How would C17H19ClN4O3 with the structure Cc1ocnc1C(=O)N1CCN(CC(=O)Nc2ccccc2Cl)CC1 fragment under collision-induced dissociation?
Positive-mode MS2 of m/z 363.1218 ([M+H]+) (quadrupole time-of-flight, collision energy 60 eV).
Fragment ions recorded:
- > 30 %: 110.0245 [C5H4NO2+]
- 5–30 %: 68.0134 [C3H2NO+], 98.0846 [C5H10N2+], 109.0404 [C5H5N2O+], 153.0663 [C7H9N2O2+], 179.0829
- ≤ 5 %: 94.0289 [C5H4NO+]
CCS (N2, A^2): 191.4
